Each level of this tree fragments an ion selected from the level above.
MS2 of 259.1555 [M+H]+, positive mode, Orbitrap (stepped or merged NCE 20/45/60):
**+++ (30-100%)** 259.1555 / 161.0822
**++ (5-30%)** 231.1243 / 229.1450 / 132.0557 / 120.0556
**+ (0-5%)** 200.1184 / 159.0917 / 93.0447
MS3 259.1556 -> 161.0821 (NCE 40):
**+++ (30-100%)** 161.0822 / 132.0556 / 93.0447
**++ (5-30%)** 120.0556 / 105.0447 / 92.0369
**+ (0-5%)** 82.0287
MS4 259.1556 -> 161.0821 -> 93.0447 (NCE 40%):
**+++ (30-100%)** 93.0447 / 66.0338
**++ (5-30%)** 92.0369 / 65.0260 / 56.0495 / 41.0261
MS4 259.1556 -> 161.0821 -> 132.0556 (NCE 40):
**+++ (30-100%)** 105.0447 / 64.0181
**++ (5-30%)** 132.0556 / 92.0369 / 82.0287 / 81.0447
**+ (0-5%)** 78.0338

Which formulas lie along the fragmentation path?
C14H19N4O+ -(C6H10O)-> C8H9N4+ -(CH3N)-> C7H6N3+
Q: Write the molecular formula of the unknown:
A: C14H18N4O
Q: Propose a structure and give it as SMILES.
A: Cc1nc(N2CCC3(CCO3)CC2)c2cc[nH]c2n1
